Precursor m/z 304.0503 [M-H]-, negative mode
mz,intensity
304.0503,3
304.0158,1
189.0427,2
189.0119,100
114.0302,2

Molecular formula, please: C12H11N5O3S. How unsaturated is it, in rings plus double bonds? 10. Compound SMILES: COc1nonc1NC(=O)CSc1nc2ccccc2[nH]1. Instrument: Orbitrap ID-X. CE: 15% (normalized).
